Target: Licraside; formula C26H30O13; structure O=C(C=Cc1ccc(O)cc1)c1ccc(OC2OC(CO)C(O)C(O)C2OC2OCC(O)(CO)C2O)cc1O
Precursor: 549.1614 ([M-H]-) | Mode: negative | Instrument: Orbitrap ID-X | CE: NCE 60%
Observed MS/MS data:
91.018|12% C6H3O-, 109.029|9% C6H5O2-, 119.050|71% C8H7O-, 135.008|57% C7H3O3-, 145.029|3% C9H5O2-, 148.016|9% C8H4O3-, 149.024|4% C8H5O3-, 153.019|44% C7H5O4-, 213.055|3%, 254.057|2% C15H10O4-, 255.065|100% C15H11O4-
